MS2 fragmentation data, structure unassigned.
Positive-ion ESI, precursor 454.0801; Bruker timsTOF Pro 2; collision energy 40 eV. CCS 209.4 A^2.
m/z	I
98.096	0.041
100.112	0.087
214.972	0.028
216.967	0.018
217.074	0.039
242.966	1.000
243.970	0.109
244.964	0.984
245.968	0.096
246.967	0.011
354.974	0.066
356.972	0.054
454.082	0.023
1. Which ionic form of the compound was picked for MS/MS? [M+H]+
2. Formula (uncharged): C19H24BrN3O3S
3. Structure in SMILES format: COc1cc(C(=O)Nc2nc(CN3CCCC(C)C3)cs2)cc(OC)c1Br
4. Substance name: 4-bromo-3,5-dimethoxy-N-{4-[(3-methylpiperidin-1-yl)methyl]-1,3-thiazol-2-yl}benzamide
